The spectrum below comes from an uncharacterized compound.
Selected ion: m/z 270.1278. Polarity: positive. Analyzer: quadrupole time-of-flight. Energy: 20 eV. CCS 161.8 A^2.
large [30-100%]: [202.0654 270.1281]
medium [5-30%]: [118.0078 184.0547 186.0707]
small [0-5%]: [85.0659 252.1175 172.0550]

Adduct [M+H]+ -> M = 270.1278 - 1.0073 = 269.1205 Da
At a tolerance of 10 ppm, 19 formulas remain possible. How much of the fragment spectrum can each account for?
C9H20FN3O3S -1.6 ppm, 100%
C12H19N3O2S +2.7 ppm, 100%
C10H24NO3PS -3.4 ppm, 100%
C11H24ClNO2S -4.1 ppm, 100%
Tie-break: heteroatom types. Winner C12H19N3O2S (+2.7 ppm, RDBE 5); runner-up C9H20FN3O3S needs more element kinds.
Explaining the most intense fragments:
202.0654 C7H12N3O2S+, loss of C5H8
186.0707 C7H12N3OS+, loss of C5H8O
184.0547 C7H10N3OS+, loss of C5H10O
118.0078 C2H4N3OS+, loss of C10H16O
Fragment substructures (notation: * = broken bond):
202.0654 *Sc1n[nH]c(=O)n1CC1CCCO1
186.0707 *n1c(SC2CCCC2)n[nH]c1=O
184.0547 *n1c(SC2CCCC2)n[nH]c1=O
118.0078 *Sc1n[nH]c(=O)n1*
It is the C12H19N3O2S compound drawn as O=c1[nH]nc(SC2CCCC2)n1CC1CCCO1.
